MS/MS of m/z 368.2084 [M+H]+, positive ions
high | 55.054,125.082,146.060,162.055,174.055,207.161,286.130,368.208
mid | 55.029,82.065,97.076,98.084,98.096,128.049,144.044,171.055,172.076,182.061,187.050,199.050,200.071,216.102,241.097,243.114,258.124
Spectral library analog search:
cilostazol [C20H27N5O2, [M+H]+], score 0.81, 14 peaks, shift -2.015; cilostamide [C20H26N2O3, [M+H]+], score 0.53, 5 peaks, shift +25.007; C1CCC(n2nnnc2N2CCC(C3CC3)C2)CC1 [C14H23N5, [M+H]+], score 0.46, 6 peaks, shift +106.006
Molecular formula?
C20H25N5O2
Product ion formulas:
286.130 C14H16N5O2+; 207.161 C11H19N4+; 200.071 C12H10NO2+; 174.055 C10H8NO2+; 162.055 C9H8NO2+; 146.060 C9H8NO+; 125.082 C5H9N4+; 55.054 C4H7+
Which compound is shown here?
3,4-Dehydro Cilostazol
Resolved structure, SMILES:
O=c1ccc2cc(OCCCCc3nnnn3C3CCCCC3)ccc2[nH]1
Which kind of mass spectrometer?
Orbitrap ID-X
Collision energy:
NCE 20/30/60 merged
